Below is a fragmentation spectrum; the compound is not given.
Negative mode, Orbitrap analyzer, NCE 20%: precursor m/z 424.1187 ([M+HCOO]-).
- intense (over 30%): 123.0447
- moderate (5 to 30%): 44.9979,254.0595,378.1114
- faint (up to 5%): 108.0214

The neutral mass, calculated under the [M+HCOO]- assumption, is 424.1187 - 44.9982 = 379.1205 Da.
Taking C17H21N3O5S from the 62 candidates at 5 ppm (+0.8 ppm error, RDBE 9).
My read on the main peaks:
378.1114 C17H20N3O5S-, loss of formic acid from the adduct (CH2O2)
254.0595 C10H12N3O3S-, loss of C8H10O4
123.0447 C7H7O2-, loss of C11H15N3O5S
Answer: C17H21N3O5S, N1CCCn2cc(S(=O)(=O)NCCOc3ccccc3OC)cc2C1=O
